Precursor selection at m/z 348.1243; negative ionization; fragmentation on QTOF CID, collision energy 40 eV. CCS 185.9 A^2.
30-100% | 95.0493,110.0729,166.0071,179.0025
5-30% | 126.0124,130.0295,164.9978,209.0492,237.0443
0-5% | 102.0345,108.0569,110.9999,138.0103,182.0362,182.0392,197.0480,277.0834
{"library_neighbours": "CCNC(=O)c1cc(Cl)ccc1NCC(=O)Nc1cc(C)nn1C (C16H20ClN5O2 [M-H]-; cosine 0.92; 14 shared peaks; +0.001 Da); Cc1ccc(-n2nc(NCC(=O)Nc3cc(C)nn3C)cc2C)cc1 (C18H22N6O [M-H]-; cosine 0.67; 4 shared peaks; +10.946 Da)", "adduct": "[M-H]-", "formula": "C16H20ClN5O2", "fragments": "209.0492 C10H10ClN2O-, 179.0025 C8H4ClN2O-, 166.0071 C8H5ClNO-, 130.0295 C8H4NO-, 110.0729 C5H8N3-", "rdbe": "9", "smiles": "CCNC(=O)c1ccc(Cl)cc1NCC(=O)Nc1cc(C)nn1C"}
